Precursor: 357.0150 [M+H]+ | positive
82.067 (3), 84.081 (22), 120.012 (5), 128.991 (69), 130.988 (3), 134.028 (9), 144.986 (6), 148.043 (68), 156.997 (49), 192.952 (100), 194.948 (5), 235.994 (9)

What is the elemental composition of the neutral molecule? C11H14ClFN2O4S2. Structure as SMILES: O=S(=O)(NCCN1CCCS1(=O)=O)c1cccc(Cl)c1F. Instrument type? Bruker timsTOF Pro 2. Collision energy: 40 eV. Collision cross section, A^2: 172.5.
